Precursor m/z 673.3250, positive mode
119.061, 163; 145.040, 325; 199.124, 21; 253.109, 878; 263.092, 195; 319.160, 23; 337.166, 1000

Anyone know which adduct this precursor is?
[2M+H]+
What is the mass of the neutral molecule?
336.1586
So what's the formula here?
C19H20N4O2
Structural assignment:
c1cc2[nH]cnc2cc1C(=O)Nc1ccc(NC(=O)C(C)(C)C)cc1
MS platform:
Bruker timsTOF Pro 2
Collision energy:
60 eV
CCS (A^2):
258.5
